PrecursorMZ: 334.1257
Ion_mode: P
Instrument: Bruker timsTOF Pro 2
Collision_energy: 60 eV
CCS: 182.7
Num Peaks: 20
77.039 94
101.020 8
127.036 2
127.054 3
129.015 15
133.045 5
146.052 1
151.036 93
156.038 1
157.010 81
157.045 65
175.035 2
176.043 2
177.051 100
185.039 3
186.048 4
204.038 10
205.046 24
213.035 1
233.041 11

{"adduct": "[M+H]+", "fragments": "177.051 C11H7F2+, 157.045 C11H6F+, 157.010 C7H3F2O2+", "formula": "C18H17F2NO3", "smiles": "O=C(NCC1(O)CCC1)c1cc(F)c(Oc2ccccc2)c(F)c1", "name": "3,5-difluoro-N-[(1-hydroxycyclobutyl)methyl]-4-phenoxybenzamide"}
